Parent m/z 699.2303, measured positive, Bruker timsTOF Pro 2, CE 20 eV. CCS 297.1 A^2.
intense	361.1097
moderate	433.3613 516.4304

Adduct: [2M+Na]+
Formula: C18H18N4OS
